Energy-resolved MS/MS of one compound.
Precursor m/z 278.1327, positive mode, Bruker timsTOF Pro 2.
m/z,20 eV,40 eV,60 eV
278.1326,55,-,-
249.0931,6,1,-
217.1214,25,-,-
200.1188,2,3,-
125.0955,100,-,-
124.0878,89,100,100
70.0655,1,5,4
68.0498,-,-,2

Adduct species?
[M+H]+
Determine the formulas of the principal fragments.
217.1214 C12H15N3O+, 124.0878 C6H10N3+
Formula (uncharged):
C14H19N3OS
Resolved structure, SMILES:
CCSc1ccccc1OCc1nnc(CC)n1C
Common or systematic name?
3-ethyl-5-{[2-(ethylsulfanyl)phenoxy]methyl}-4-methyl-4H-1,2,4-triazole
